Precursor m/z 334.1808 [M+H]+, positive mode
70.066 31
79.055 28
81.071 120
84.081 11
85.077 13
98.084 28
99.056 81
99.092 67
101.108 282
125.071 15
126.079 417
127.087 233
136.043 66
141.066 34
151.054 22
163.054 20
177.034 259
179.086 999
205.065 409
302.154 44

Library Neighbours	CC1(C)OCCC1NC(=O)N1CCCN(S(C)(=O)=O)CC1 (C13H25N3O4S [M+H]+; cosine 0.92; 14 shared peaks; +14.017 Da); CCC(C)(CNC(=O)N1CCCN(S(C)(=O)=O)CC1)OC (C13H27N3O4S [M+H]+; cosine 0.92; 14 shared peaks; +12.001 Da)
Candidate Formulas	C10H26F2N5O3P (-1.8 ppm), C14H27N3O4S (+3.9 ppm), C14H28ClN5S (-5.6 ppm), C11H25F2N3O6 (+7.1 ppm), C19H27NO2S (-8.2 ppm); 31 CHNOPSFCl formulas within 10 ppm
Formula	C14H27N3O4S
Groups	methoxy; sulfonamide; urea
Smiles	COC1(C(C)NC(=O)N2CCCN(S(C)(=O)=O)CC2)CCC1
Instrument	Bruker timsTOF Pro 2
Collision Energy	40 eV
